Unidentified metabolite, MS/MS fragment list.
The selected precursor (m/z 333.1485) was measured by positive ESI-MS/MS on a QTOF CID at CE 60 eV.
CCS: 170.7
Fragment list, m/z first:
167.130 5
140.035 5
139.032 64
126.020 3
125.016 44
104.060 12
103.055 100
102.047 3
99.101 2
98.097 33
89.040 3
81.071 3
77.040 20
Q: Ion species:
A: [M+H]+
Q: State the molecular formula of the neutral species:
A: C17H21ClN4O
Q: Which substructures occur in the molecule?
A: amide, benzene ring, piperidine, aryl chloride
Q: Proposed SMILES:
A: C1CCN(C(=O)CCc2ccccc2Cl)CC1Cn1cncn1
